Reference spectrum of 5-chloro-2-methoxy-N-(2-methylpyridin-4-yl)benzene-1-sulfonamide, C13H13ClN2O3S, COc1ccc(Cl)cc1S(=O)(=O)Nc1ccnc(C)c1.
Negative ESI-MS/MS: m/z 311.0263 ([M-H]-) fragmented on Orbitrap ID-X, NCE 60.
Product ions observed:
65.0143(5)
105.0459(5)
106.0536(100)
107.0615(78)
141.9829(9)
195.0567(8)
196.0644(4)
205.0303(2)
215.0389(4)
217.0177(4)
231.0335(74)
232.0414(12)
294.9958(11)
